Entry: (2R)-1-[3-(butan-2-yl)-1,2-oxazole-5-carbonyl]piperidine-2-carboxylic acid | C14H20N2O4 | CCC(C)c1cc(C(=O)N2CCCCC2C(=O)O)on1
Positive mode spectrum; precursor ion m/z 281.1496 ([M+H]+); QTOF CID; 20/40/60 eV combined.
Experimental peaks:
DOMINANT: [235.1447]
INTERMEDIATE: [84.0814	179.0823]
MINOR: [68.0135	124.0766	152.0716	281.1501]
CCS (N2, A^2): 168.2
